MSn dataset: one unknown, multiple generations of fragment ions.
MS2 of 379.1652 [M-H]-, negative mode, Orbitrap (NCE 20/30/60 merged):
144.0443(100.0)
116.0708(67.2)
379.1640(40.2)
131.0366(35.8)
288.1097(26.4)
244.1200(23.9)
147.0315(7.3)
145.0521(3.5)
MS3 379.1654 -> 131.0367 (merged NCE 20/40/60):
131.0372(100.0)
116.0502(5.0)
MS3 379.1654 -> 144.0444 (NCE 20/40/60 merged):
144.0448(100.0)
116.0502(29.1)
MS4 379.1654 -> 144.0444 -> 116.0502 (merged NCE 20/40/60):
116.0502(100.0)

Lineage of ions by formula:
C22H23N2O4- -(C14H18NO3)-> C8H5NO-
C22H23N2O4- -(C13H17NO3)-> C9H6NO- -(CO)-> C8H6N-
Formula: C22H24N2O4
Smiles: CC(C)C(NC(=O)Cn1ccc2cc(OCc3ccccc3)ccc21)C(=O)O
